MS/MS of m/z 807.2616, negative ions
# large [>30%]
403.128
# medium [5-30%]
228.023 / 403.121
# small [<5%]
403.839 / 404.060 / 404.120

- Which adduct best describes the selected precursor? [2M-H]-
- Exact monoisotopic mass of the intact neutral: 404.1348
- Best-fit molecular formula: C21H19F3N2O3
- Which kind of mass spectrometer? Bruker timsTOF Pro 2
- CE: 60 eV
- CCS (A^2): 279.0
